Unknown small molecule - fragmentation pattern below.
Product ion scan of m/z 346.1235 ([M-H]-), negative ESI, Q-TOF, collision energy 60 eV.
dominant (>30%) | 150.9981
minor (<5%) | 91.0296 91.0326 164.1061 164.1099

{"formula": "C17H21N3O3S", "smiles": "o1cccc1C1CCCCCN1C(=O)Nc1nc2c(s1)COCC2"}
